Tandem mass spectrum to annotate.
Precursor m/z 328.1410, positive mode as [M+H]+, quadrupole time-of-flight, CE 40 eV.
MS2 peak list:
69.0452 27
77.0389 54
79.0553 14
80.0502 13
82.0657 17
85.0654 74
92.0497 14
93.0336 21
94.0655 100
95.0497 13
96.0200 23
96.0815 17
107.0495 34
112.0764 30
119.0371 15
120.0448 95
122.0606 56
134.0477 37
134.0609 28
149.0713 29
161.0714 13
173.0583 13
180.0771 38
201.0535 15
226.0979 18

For [M+H]+ the neutral molecule weighs 328.1410 - 1.0073 = 327.1337.
For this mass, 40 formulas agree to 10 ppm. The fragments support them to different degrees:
C16H17N5O3 +1.8 ppm, 100%
C10H18N9O2P +4.9 ppm, 98%
C13H21N5O3S -8.5 ppm, 98%
Fragment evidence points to C16H17N5O3; deviation +1.8 ppm, 11 rings plus double bonds.
Explaining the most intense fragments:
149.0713 C8H9N2O+, loss of C8H9N3O2
134.0477 C5H4N5+, loss of C11H14O3
107.0495 C7H7O+, loss of C9H11N5O2
85.0654 C5H9O+, loss of C11H9N5O2
77.0389 C6H5+, loss of C10H13N5O3; phenyl
Observed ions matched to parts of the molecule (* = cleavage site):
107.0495 *c1ccccc1OC
85.0654 *CC1(C)COC1
77.0389 *c1ccccc1*
Output: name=3-(2-methoxyphenyl)-5-{1-[(3-methyloxetan-3-yl)methyl]-1H-1,2,3-triazol-4-yl}-1,2,4-oxadiazole; formula=C16H17N5O3; smiles=O1CC(C)(Cn2cc(-c3nc(-c4ccccc4OC)no3)nn2)C1
